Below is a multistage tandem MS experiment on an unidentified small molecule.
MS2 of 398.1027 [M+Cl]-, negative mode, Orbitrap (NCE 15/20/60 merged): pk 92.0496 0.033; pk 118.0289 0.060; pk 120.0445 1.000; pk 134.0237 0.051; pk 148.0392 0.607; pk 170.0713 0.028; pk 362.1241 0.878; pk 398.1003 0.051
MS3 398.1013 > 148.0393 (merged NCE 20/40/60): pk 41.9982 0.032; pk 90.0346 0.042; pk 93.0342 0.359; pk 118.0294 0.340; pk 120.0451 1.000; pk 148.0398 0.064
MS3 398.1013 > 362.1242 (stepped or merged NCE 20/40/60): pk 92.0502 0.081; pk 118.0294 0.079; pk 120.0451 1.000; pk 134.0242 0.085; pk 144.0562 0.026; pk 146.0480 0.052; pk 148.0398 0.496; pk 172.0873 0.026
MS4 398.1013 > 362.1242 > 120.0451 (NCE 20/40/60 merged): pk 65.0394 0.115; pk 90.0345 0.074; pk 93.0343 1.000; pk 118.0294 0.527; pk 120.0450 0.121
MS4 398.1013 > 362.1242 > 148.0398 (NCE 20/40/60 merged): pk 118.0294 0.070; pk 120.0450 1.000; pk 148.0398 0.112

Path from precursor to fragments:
C19H17ClN5O3- -(ClH)-> C19H16N5O3- -(C12H10N4O2)-> C7H6NO-
C19H17ClN5O3- -(ClH)-> C19H16N5O3- -(C11H10N4O)-> C8H6NO2-
FORMULA: C19H17N5O3
SMILES: Cn1nc(-c2cccnc2)cc1CNC(=O)Cn1c(=O)oc2ccccc21
